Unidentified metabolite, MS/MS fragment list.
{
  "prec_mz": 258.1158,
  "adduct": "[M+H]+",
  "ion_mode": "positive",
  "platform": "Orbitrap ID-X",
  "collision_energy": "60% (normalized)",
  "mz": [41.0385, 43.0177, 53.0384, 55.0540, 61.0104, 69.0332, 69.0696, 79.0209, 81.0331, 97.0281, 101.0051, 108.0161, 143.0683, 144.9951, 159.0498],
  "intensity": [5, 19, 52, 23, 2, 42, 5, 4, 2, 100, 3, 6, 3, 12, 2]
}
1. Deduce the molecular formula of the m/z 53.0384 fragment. C4H5+
2. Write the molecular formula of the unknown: C12H19NO3S
3. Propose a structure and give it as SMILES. CCC1(CC)CN(S(=O)(=O)c2ccc(C)o2)C1
4. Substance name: 3,3-Diethyl-1-(5-methylfuran-2-yl)sulfonylazetidine
